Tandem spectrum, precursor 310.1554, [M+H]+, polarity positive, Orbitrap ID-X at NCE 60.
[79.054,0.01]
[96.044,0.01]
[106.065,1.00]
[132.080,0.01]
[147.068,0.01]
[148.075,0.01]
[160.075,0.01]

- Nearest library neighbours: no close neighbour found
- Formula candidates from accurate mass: C10H21ClFN7O (+0.4 ppm), C18H19N3O2 (+1.3 ppm), C10H23N5O4S (+3.4 ppm), C13H20ClN7 (+4.1 ppm); 15 CHNOPSFCl formulas within 5 ppm
- Formula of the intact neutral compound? C18H19N3O2
- Which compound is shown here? EiM08-38373
- Structure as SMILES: Cn1ccc2c(OCC(=O)NCCc3ccncc3)cccc21
